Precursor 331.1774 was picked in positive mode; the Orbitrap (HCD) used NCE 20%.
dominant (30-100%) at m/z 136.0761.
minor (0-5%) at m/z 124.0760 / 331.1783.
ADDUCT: [M+H]+
NEUTRAL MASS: 330.1692
CANDIDATE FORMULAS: C10H28ClN6O2P (+0.4 ppm), C17H22N4O3 (+2.8 ppm), C17H30O2S2 (+4.2 ppm), C15H19FN8 (-4.7 ppm); 19 CHNOPSFCl formulas within 5 ppm
FORMULA: C17H22N4O3
FRAGMENTS: 136.0761 C8H10NO+; 124.0760 C7H10NO+
SMILES: Cc1cc(C)c(CNC(=O)c2n[nH]c3c2CC(C)OC3C)c(=O)[nH]1
